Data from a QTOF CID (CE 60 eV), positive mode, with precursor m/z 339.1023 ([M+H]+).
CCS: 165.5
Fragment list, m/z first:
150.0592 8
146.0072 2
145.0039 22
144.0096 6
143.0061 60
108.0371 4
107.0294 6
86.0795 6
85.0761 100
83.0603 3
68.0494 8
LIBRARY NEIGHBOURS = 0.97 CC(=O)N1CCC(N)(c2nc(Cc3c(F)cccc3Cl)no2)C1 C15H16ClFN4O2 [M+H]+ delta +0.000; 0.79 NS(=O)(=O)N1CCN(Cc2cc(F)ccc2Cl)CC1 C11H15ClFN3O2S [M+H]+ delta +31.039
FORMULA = C15H16ClFN4O2
NAME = 1-(3-amino-3-{3-[(3-chloro-2-fluorophenyl)methyl]-1,2,4-oxadiazol-5-yl}pyrrolidin-1-yl)ethan-1-one
SMILES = CC(=O)N1CCC(N)(c2nc(Cc3cccc(Cl)c3F)no2)C1
